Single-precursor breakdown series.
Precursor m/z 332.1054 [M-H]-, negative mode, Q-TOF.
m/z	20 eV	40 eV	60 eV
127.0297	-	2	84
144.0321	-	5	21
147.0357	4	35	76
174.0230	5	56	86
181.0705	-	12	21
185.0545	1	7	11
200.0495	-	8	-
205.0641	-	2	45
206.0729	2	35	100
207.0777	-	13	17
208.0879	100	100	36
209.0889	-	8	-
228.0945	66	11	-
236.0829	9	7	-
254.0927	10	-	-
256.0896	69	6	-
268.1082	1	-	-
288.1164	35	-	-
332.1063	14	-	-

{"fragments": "288.1164 C15H15FN3O2-; 256.0896 C14H11FN3O-; 254.0927 C14H12N3O2-; 228.0945 C13H11FN3-; 147.0357 C8H4FN2-; 144.0321 C5H6NO4-; 127.0297 C8H3N2-", "formula": "C16H16FN3O4", "smiles": "COCC1(C(=O)O)CCCN1C(=O)c1cc(F)cc2nccnc12"}
